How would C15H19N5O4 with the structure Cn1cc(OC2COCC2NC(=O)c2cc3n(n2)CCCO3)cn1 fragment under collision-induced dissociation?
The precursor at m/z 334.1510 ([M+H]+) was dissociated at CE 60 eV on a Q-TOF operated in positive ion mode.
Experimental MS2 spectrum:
large, > 30 %: 151.0509
medium, 5–30 %: 93.0451, 95.0243, 150.0664
small, ≤ 5 %: 68.0140, 123.0196, 123.0556
CCS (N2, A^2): 174.1
